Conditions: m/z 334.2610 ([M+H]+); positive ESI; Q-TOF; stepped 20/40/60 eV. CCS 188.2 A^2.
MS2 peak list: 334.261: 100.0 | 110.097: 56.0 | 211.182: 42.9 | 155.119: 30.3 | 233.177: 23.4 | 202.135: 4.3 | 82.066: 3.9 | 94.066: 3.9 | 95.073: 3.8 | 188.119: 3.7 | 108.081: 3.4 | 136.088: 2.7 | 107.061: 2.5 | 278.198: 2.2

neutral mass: 333.2529
formula: C18H31N5O
groups: amide, tertiary amine, piperidine
smiles: Cc1cnc(C)c(NCC2CCN(CC(=O)NC(C)(C)C)CC2)n1
name: N-tert-butyl-2-(4-{[(3,6-dimethylpyrazin-2-yl)amino]methyl}piperidin-1-yl)acetamide
